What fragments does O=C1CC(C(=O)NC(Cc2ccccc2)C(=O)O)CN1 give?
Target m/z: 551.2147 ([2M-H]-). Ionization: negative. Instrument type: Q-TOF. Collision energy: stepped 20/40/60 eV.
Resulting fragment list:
98.0243 / 3 [C4H4NO2-]; 127.0517 / 3 [C5H7N2O2-]; 164.0710 / 6 [C9H10NO2-]; 202.0871 / 16 [C12H12NO2-]; 231.1133 / 7 [C13H15N2O2-]; 275.1036 / 100 [C14H15N2O4-]
